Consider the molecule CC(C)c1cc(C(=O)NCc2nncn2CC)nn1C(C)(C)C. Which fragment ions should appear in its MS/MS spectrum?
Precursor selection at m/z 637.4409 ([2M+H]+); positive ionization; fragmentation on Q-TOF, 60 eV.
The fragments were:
| m/z | rel. int. |
|---|---|
| 263.162 | 100 |
| 127.099 | 27 |
| 319.225 | 13 |
| 137.072 | 9 |
| 245.152 | 9 |
| 98.072 | 4 |
| 110.071 | 4 |
Collision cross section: 256.1
